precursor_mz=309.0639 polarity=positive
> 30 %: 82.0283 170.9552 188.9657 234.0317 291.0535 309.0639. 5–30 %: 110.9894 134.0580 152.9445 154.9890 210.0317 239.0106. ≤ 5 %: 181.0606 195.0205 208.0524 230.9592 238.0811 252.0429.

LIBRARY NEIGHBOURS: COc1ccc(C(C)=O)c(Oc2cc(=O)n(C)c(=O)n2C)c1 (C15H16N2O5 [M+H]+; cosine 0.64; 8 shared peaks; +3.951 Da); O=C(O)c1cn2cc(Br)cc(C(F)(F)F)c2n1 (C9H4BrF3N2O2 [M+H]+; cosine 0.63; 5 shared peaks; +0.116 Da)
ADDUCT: [M+H]+
FORMULA: C14H13ClN2O4
SMILES: CC(=O)c1cc(Cl)ccc1Oc1cc(=O)n(C)c(=O)n1C
INSTRUMENT: Orbitrap ID-X
COLLISION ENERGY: NCE 30%
